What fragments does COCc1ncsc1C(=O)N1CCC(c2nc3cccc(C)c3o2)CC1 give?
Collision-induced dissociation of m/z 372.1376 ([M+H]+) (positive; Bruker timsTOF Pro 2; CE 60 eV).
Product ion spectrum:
peak_mz|int|annotation
70.996|79|
80.050|130|C5H6N+
82.064|34|C5H8N+
94.066|57|C6H8N+
98.006|304|C4H4NS+
126.001|1000|C5H4NOS+
134.060|38|C8H8NO+
146.061|70|C9H8NO+
153.012|44|C6H5N2OS+
171.068|67|C11H9NO+
172.076|73|C11H10NO+
174.091|54|C11H12NO+
184.077|83|C12H10NO+
185.083|52|
186.091|50|
189.047|36|C10H9N2S+
198.092|49|C13H12NO+
200.107|89|C13H14NO+
207.059|42|C10H11N2OS+
217.043|43|
